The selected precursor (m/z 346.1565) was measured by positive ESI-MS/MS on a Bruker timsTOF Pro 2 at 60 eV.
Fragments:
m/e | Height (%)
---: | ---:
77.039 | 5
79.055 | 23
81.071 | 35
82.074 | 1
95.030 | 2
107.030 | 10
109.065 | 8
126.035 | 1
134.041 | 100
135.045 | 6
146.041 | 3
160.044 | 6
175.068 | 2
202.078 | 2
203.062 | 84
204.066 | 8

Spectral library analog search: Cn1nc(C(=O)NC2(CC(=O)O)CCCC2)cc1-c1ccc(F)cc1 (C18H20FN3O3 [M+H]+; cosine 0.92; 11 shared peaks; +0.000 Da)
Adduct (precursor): [M+H]+
Anyone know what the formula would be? C18H20FN3O3
Give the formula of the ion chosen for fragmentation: C18H21FN3O3+
Which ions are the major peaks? 203.062 C11H8FN2O+; 160.044 C9H5FN2+; 81.071 C6H9+; 77.039 C6H5+
Translate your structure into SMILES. Cn1nc(C(=O)NC2CCCCC2C(=O)O)cc1-c1ccc(F)cc1
